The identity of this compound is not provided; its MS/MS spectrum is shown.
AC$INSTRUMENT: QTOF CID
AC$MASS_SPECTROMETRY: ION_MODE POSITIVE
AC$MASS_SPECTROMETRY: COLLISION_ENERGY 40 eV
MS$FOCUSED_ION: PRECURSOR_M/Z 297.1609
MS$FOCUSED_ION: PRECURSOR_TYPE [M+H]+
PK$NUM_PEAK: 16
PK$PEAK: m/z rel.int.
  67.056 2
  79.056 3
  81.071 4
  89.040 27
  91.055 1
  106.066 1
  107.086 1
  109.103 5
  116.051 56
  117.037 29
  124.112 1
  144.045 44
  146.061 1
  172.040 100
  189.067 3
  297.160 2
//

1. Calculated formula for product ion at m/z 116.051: C8H6N+
2. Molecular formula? C18H20N2O2
3. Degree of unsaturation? 10
4. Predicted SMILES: O=C(c1ocnc1-c1ccccc1)N1CCCC2(CCC2)C1
